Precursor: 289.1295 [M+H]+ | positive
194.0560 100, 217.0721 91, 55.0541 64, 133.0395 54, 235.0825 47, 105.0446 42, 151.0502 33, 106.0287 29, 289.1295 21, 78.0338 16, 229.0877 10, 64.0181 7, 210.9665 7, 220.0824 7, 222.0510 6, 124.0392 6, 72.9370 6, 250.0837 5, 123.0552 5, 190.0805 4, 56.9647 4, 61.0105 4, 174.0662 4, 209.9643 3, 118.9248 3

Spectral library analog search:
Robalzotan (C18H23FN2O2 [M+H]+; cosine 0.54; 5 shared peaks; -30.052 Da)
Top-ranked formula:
C14H16N4O3
What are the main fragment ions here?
235.0825 C10H11N4O3+, 217.0721 C10H9N4O2+, 55.0541 C4H7+
Give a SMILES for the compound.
CN(CC1CC1)C(=O)c1ccc2c(=O)[nH]c(=O)n(C)c2n1
Instrument:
Orbitrap ID-X, MSn scans merged into one pseudo-MS2
Energy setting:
stepped or merged NCE 15/20/40/60
